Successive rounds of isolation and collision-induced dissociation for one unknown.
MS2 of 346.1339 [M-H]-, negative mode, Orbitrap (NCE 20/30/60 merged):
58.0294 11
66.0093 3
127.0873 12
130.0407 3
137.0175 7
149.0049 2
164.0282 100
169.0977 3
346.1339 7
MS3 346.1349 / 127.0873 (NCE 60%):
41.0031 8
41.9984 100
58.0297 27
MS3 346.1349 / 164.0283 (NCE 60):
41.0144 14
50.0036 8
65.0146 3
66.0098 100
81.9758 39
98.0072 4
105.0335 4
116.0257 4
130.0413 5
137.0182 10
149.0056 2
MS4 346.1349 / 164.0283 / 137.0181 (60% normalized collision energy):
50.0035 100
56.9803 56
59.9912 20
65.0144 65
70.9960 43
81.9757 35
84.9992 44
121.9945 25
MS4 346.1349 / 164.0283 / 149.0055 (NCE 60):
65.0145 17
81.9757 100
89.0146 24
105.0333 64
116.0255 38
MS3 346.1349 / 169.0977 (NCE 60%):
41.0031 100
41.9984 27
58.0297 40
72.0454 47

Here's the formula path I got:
C16H20N5O2S-, minus C10H9N3OS gives C6H11N2O-
C16H20N5O2S-, minus C9H14N2O2 gives C7H6N3S-, minus CHN gives C6H5N2S-
C16H20N5O2S-, minus C9H14N2O2 gives C7H6N3S-, minus CH3 gives C6H3N3S-
C16H20N5O2S-, minus C8H7N3S gives C8H13N2O2-
Formula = C16H21N5O2S
Smiles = CC(=O)N1CCN(C(=O)CCNc2ncnc3scc(C)c23)CC1
